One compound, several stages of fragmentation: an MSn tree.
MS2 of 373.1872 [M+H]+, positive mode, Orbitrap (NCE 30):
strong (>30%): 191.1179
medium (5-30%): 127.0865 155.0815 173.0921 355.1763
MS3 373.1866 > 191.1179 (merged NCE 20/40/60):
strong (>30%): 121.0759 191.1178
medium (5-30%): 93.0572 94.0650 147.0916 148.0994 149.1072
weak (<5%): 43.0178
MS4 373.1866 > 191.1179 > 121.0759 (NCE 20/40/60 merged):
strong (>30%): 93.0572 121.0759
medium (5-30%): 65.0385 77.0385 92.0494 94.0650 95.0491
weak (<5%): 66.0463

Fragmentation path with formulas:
C19H25N4O4+ -(C8H10N2O3)-> C11H15N2O+ -(C4H6O)-> C7H9N2+
FORMULA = C19H24N4O4
SMILES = CCC1(C)NC(=O)N(CC(=O)Nc2ccc3c(c2)CCCN3C(C)=O)C1=O
